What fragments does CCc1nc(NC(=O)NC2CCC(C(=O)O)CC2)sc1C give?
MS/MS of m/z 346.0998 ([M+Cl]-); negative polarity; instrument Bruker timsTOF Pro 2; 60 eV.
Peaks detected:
142.0866  100
125.0604  25
168.0661  16
141.0496  16
124.0786  10
Ion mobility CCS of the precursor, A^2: 186.1
